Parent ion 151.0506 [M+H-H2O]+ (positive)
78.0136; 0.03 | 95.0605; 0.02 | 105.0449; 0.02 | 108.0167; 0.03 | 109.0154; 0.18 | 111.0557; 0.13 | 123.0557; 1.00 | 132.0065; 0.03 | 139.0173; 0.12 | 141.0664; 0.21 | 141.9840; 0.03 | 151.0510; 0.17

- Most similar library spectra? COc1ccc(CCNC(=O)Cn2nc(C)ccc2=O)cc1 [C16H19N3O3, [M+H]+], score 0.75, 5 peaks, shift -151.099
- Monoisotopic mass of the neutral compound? 168.0535
- So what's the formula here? C7H8N2O3
- Interpreted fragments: 123.0557 C6H7N2O+, 111.0557 C5H7N2O+
- What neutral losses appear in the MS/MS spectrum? CO (carbon monoxide) to 123.0557
- What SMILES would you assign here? Cc1ccc(=O)n(CC(=O)O)n1
- Instrument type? Orbitrap ID-X
- Collision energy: NCE 15%
